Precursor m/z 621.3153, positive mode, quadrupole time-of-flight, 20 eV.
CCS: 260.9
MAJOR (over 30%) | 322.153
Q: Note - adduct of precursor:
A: [2M+Na]+
Q: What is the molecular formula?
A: C17H21N3O2
